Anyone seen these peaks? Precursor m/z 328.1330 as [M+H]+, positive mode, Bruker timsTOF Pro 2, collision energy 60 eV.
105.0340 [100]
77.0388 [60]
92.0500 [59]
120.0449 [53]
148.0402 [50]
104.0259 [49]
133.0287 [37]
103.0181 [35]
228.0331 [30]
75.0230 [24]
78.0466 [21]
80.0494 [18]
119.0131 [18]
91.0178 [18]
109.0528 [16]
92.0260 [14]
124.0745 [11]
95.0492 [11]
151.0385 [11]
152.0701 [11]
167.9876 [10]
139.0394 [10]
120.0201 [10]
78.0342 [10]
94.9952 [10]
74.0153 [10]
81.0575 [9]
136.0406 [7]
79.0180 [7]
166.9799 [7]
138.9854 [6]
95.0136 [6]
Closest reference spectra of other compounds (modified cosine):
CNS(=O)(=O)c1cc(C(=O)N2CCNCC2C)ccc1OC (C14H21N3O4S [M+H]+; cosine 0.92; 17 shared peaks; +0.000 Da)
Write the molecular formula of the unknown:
C14H21N3O4S
Signature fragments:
105.0340 = benzoyl; 77.0388 = phenyl
Please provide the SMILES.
CNS(=O)(=O)c1cc(C(=O)N2CCNC(C)C2)ccc1OC
